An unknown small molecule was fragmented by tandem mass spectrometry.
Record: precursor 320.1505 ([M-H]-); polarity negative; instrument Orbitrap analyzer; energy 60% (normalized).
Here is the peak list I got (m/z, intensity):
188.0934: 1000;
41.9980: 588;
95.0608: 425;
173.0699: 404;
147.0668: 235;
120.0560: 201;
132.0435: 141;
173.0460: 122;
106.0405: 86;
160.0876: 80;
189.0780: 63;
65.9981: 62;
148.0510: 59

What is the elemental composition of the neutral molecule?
C18H19N5O
Elucidated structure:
Cc1ccc(C)c(C(=O)Nc2cnc(-n3nc(C)cc3C)nc2)c1
